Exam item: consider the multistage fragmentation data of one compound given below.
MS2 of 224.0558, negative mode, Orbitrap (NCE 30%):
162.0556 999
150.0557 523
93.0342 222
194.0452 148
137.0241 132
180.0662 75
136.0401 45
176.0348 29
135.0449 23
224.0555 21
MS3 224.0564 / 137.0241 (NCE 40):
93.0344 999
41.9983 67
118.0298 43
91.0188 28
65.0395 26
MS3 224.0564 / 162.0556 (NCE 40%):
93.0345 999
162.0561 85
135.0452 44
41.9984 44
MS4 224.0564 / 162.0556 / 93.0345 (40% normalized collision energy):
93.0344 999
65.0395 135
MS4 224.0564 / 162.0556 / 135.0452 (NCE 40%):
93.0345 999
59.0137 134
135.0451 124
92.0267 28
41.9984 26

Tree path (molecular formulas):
C10H10NO5-, minus CH2O3 gives C9H8NO2-, minus C3H3NO gives C6H5O-
C10H10NO5-, minus CH2O3 gives C9H8NO2-, minus CHN gives C8H7O2-
So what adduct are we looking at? [M-H]-. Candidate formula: C10H11NO5. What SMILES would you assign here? O=C(NC(CO)C(=O)O)c1ccccc1O. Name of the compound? Madurastatin B2.
